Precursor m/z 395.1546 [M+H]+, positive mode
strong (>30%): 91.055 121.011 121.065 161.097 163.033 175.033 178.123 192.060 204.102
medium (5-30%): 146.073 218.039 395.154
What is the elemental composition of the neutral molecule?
C21H22N4O2S
Which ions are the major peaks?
204.102 C12H14NO2+, 192.060 C9H10N3S+, 178.123 C11H16NO+, 175.033 C9H7N2S+, 161.097 C11H13O+
Going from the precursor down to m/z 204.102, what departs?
C9H9N3S
Structurally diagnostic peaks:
91.055 = benzyl/tropylium
Best-matching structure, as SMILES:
O(C)c1ccccc1C1CCCN1C(=O)NCc1nnc(-c2ccccc2)s1
Exam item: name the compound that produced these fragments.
2-(2-methoxyphenyl)-N-[(5-phenyl-1,3,4-thiadiazol-2-yl)methyl]pyrrolidine-1-carboxamide
Which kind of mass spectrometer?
Bruker timsTOF Pro 2
Energy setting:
stepped 20/40/60 eV
Collision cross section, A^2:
196.8
